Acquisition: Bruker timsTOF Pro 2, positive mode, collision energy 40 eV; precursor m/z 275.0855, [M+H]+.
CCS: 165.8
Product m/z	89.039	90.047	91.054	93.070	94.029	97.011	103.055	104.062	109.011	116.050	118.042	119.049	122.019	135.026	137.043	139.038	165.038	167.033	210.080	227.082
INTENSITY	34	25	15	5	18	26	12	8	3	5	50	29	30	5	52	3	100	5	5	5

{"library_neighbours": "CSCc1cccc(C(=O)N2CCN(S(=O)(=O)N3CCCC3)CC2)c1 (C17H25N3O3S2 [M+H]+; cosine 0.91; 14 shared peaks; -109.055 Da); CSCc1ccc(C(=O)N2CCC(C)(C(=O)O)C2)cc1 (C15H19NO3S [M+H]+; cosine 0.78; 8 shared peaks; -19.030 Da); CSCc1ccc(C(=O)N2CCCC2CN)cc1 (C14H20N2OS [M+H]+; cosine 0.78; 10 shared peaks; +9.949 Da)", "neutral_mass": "274.0776", "candidate_formulas": "C9H17F3N2S2 (-1.1 ppm), C14H14N2O2S (+2.3 ppm), C16H15ClO2 (+7.9 ppm); 39 CHNOPSFCl formulas within 10 ppm", "formula": "C14H14N2O2S", "fragments": "165.038 C9H9OS+; 137.043 C8H9S+; 122.019 C7H6S+; 119.049 C8H7O+; 118.042 C8H6O+; 94.029 C5H4NO+; 90.047 C7H6+; 89.039 C7H5+", "groups": "amide, thioether, benzene ring, pyridine", "smiles": "CSCc1cccc(C(=O)Nc2ncccc2O)c1"}
